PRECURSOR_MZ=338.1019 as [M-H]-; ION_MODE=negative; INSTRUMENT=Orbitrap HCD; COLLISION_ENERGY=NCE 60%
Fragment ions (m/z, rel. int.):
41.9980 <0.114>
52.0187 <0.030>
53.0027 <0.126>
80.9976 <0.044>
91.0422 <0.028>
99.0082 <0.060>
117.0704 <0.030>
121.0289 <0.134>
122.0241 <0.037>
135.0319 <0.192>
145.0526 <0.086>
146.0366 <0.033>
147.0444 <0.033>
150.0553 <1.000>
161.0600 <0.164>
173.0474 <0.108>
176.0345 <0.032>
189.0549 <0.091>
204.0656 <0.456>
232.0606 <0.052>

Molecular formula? C19H17NO5
SMILES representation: COC(=O)c1ccc(NC(=O)C2CC(=O)OC2c2ccccc2)cc1
Common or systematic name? methyl 4-[(5-oxo-2-phenyloxolane-3-carbonyl)amino]benzoate
